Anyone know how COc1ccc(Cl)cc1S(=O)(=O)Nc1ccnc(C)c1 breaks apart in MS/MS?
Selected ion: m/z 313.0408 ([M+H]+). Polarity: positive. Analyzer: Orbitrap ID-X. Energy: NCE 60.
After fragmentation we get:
MINOR: 95.049 139.005 171.022 | INTERMEDIATE: 80.049 107.060 233.048 | DOMINANT: 81.057 108.068
